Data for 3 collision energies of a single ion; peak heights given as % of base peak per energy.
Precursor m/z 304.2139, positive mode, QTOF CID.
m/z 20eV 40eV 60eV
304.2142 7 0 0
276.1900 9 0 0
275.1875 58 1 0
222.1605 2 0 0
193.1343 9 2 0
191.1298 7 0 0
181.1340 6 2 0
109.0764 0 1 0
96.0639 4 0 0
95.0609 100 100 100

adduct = [M+H]+
fragments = 275.1875 C15H23N4O+; 95.0609 C5H7N2+
formula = C16H25N5O
smiles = CCn1nccc1C1OCCCC1CNCc1cnn(C)c1
